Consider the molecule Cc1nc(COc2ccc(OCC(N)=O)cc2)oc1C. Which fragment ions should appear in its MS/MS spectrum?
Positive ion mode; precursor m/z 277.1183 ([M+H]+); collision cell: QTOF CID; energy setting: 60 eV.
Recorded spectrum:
"68.050","50" = C4H6N+
"69.034","29"
"77.039","12" = C6H5+
"82.066","16" = C5H8N+
"107.049","15" = C7H7O+
"110.061","94" = C6H8NO+
"111.068","100" = C6H9NO+
